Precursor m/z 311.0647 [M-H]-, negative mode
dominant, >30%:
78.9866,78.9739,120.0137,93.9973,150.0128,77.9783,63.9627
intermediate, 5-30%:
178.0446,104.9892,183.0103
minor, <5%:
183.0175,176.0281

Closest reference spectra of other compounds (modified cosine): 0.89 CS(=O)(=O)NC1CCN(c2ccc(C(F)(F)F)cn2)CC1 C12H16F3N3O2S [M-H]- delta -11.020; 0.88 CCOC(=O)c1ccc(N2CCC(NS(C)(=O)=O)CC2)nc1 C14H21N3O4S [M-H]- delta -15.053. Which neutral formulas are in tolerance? C12H16N4O2S2 (+1.6 ppm), C7H16F4N4OS2 (+5.8 ppm), C11H18ClF5S (-5.8 ppm); 72 CHNOPSFCl formulas within 10 ppm. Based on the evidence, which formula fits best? C12H16N4O2S2. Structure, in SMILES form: CS(=O)(=O)NC1CCN(c2ncnc3sccc23)CC1. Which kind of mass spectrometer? Bruker timsTOF Pro 2. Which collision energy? 60 eV. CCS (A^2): 173.5.
